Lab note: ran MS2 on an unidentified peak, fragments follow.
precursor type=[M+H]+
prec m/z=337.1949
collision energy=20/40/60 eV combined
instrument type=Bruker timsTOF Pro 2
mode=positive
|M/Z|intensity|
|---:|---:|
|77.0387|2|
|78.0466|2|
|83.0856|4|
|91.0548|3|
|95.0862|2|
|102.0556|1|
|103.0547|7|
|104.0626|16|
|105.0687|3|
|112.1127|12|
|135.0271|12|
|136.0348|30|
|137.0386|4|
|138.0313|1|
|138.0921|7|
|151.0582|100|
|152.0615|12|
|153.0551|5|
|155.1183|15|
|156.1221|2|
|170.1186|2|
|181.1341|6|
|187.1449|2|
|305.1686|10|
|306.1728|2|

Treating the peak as [M+H]+ leaves a neutral of 337.1949 - 1.0073 = 336.1876 Da.
31 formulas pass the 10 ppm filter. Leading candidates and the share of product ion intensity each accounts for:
C18H28N2O2S +1.4 ppm, 95%
C10H24N8O5 +2.0 ppm, 78%
C11H25FN8OS +6.0 ppm, 87%
C13H26F2N6S -9.4 ppm, 77%
C14H24N8S +9.4 ppm, 85%
Most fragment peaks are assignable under C18H28N2O2S, so it is kept (+1.4 ppm, RDBE 6).
Top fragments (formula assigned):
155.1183 C8H15N2O+, loss of C10H14OS
151.0582 C9H11S+, loss of C9H18N2O2
136.0348 C8H8S+, loss of C10H21N2O2
135.0271 C8H7S+, loss of C10H22N2O2
104.0626 C8H8+, loss of C10H21N2O2S
Bond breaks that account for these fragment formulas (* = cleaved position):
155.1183 *NC(=O)N1CCCC(*)(C)CC1
151.0582 *C(C)c1ccc(SC)cc1
104.0626 *c1ccc(C(*)C)cc1
Compound: 4-methoxy-4-methyl-N-[(1R)-1-[4-(methylsulfanyl)phenyl]ethyl]azepane-1-carboxamide. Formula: C18H28N2O2S. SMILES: COC1(C)CCCN(C(=O)NC(C)c2ccc(SC)cc2)CC1.
